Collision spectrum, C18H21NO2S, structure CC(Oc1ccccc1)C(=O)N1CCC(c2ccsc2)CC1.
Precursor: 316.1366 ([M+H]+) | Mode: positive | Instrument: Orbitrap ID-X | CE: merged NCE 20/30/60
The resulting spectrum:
MAJOR (over 30%): 56.0495 121.0647 166.0685 168.0842 316.1364
MODERATE (5 to 30%): 57.0573 84.0807 91.0542 93.0698 95.0491 123.0263 124.0341 152.0529 194.0998 222.0948 223.1027
